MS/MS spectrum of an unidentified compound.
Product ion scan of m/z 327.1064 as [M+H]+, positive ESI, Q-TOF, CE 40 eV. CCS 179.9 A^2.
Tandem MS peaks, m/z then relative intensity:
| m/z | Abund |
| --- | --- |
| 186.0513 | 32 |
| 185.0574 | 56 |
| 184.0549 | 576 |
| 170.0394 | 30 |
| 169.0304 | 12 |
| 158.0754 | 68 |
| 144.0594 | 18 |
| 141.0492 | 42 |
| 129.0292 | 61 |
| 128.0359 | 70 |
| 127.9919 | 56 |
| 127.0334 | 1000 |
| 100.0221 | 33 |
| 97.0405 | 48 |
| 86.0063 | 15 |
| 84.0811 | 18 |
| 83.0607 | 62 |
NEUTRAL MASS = 326.0984
PRECURSOR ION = C12H19N6OS2+
FRAGMENTS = 184.0549 C7H10N3OS+, 170.0394 C6H8N3OS+, 158.0754 C6H12N3S+, 141.0492 C6H9N2S+, 127.9919 C3H2N3OS+, 127.0334 C5H7N2S+, 100.0221 C4H6NS+
FORMULA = C12H18N6OS2
RDBE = 7
GROUPS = aniline nitrogen; urea; thiazole
SMILES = CNc1nc(CNC(=O)Nc2nnc(C(C)(C)C)s2)cs1
